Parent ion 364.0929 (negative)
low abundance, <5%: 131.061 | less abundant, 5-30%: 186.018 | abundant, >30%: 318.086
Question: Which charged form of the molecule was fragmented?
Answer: [M+HCOO]-
Question: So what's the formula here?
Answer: C13H14ClN7O
Question: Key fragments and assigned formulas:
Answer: 318.086 C13H13ClN7O-, 186.018 C5H5ClN5O-
Question: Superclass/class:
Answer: Pyrazines
Question: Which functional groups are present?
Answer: amide, guanidine, benzene ring, aryl chloride
Question: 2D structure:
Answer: c1(CN=C(N)NC(=O)c2nc(Cl)c(N)nc2N)ccccc1
Question: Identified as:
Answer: Benzamil
Question: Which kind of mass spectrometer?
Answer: Orbitrap ID-X
Question: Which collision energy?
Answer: 15% (normalized)
